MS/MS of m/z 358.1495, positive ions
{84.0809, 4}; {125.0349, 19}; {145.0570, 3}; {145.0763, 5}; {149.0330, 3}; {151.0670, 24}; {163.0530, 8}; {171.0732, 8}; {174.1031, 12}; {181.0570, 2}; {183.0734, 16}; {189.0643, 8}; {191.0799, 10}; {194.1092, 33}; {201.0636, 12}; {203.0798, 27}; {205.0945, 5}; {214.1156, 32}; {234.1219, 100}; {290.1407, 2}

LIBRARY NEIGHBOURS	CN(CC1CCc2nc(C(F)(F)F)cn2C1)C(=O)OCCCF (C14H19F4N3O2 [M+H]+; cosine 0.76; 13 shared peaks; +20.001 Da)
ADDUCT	[M+H]+
FORMULA	C15H18F3N5O2
FRAGMENTS	234.1219 C10H15F3N3+; 203.0798 C9H10F3N2+; 194.1092 C10H13FN3+; 151.0670 C8H8FN2+; 125.0349 C5H5N2O2+
GROUPS	urea, imidazole, trifluoromethyl
SMILES	FC(F)(F)c1cn2c(n1)CCC(CN(C)C(=O)Nc1nocc1C)C2
INSTRUMENT	Bruker timsTOF Pro 2
COLLISION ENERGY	40 eV
CCS	169.8
